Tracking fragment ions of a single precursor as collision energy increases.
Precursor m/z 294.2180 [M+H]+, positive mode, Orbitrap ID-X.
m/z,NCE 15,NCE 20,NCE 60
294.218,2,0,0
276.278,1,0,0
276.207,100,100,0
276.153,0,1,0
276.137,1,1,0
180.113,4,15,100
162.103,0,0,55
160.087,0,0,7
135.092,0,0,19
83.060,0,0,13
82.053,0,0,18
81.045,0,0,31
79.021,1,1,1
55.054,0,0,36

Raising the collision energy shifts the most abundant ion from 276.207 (C16H26N3O+) to 180.113 (C9H14N3O+).
Fragments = 276.207 C16H26N3O+, 180.113 C9H14N3O+, 162.103 C9H12N3+, 135.092 C8H11N2+, 83.060 C4H7N2+, 82.053 C4H6N2+, 81.045 C4H5N2+, 55.054 C4H7+
Formula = C16H27N3O2
Class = Organic acids and derivatives > Carboxylic acids and derivatives > Amino acids, peptides, and analogues
Smiles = CC1CCC(n2cnc(CC(CCCN)C(=O)O)c2)CC1
